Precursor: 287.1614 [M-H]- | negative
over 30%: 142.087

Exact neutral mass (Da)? 288.1685. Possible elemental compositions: C13H24N2O5 (+0.5 ppm), C19H22F2 (-1.0 ppm), C14H28N2S2 (-2.5 ppm), C14H25FN2OS (+5.3 ppm); 14 CHNOPSFCl formulas within 10 ppm. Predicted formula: C13H24N2O5. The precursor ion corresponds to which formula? C13H23N2O5-. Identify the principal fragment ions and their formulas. 142.087 C7H12NO2-. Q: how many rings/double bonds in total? 3. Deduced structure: COCC(COC)NC(=O)N1CC(C)CC(C(=O)O)C1. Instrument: Bruker timsTOF Pro 2. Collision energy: 40 eV. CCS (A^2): 188.2.
